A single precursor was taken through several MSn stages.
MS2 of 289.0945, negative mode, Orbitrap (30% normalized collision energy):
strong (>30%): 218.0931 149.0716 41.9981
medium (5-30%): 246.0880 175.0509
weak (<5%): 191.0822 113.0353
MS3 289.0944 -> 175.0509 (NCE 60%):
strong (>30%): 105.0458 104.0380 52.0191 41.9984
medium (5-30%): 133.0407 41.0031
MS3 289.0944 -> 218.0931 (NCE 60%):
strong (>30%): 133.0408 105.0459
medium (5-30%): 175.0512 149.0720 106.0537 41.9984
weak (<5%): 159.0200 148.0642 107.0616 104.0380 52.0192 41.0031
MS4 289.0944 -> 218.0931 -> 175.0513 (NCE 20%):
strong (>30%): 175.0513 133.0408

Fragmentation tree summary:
C13H13N4O4- -(C4H6N2O2)-> C9H7N2O2-
C13H13N4O4- -(C2HNO2)-> C11H12N3O2- -(C2H5N)-> C9H7N2O2-
Adduct: [M-H]-
Formula: C13H14N4O4
Smiles: CC(=O)Nc1ccc(NC(=O)CN2CC(=O)NC2=O)cc1
